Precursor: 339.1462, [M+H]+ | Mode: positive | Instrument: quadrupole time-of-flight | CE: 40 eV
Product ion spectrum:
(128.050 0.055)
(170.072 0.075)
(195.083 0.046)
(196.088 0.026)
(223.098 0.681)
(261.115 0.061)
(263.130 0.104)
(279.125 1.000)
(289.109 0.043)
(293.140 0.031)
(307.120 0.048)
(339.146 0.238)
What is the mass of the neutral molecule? 338.1379. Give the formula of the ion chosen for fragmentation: C18H19N4O3+. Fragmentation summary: 307.120 C17H15N4O2+; 279.125 C16H15N4O+; 263.130 C16H15N4+; 261.115 C16H13N4+; 223.098 C13H11N4+. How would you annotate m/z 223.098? C13H11N4+. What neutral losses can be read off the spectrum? CH4O (methanol) to 307.120. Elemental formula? C18H18N4O3. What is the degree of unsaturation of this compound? 12. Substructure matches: carboxylic acid, methoxy, aniline nitrogen, benzene ring, pyrrolidine, pyrazole, pyrimidine. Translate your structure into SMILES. COC1(C(=O)O)CCN(c2cc(-c3ccccc3)nc3ccnn23)C1.
